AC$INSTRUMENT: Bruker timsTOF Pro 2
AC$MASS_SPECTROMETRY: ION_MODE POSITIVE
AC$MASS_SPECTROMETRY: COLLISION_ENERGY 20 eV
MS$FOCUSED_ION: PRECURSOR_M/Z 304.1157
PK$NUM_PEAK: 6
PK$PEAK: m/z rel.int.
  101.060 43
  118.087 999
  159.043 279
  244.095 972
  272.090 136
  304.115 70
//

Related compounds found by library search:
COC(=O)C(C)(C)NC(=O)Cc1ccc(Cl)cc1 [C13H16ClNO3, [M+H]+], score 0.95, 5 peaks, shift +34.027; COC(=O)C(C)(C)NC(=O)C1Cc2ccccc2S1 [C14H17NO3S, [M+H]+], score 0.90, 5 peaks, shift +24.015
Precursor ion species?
[M+H]+
Monoisotopic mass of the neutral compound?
303.1082
Formula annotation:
C14H16F3NO3
Does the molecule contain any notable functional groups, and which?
ester, amide, methoxy, benzene ring, trifluoromethyl
Structure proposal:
COC(=O)C(C)(C)NC(=O)Cc1ccc(C(F)(F)F)cc1
